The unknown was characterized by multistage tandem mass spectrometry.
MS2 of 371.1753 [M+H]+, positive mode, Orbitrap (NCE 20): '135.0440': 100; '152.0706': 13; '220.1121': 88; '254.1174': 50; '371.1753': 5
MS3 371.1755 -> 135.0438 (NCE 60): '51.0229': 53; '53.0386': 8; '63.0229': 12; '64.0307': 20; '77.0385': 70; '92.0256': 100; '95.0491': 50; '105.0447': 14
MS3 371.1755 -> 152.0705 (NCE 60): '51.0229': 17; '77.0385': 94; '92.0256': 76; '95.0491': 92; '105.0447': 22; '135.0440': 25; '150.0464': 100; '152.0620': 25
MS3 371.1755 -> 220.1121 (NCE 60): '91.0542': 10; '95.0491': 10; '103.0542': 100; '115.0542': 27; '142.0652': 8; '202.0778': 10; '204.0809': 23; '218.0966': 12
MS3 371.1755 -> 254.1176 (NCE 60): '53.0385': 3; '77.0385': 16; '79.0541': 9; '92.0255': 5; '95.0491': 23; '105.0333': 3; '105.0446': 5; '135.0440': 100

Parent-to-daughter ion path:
C24H23N2O2+ -(C16H16N2)-> C8H7O2+
C24H23N2O2+ -(C16H13N)-> C8H10NO2+
C24H23N2O2+ -(C8H9NO2)-> C16H14N+
C24H23N2O2+ -(C8H7N)-> C16H16NO2+
Formula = C24H22N2O2
Smiles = O(C)c1ccccc1C(=O)NCC(c1ccccc1)c1c[nH]c2ccccc12
Name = N-[2-(1H-indol-3-yl)-2-phenylethyl]-2-methoxybenzamide
